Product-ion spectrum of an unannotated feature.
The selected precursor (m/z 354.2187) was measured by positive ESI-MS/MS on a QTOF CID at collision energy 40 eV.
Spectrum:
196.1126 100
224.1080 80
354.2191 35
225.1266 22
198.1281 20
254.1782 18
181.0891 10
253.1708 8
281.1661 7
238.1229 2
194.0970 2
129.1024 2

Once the [M+H]+ adduct is accounted for, M = 354.2187 - 1.0073 = 353.2114 Da.
Filtering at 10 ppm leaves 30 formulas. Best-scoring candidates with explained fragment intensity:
C12H29FN7O2P +2.8 ppm, 81%
C21H27N3O2 +3.1 ppm, 100%
C11H25F2N9O2 +4.2 ppm, 88%
C13H31N5O4S +4.9 ppm, 96%
C14H24FN9O +7.5 ppm, 63%
C21H27N3O2 is favoured by the fragmentation data (+3.1 ppm; RDBE 10).
Going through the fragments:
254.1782 C17H22N2+, loss of C4H6NO2
224.1080 C15H14NO+, loss of C6H14N2O
198.1281 C14H16N+, loss of C7H12N2O2
196.1126 C14H14N+, loss of C7H14N2O2
181.0891 C13H11N+, loss of C8H17N2O2
Verdict: C1CCc2c(nc3ccc(C)cc3c2C(=O)N(CC)CC(=O)N(C)C)C1 (formula C21H27N3O2).
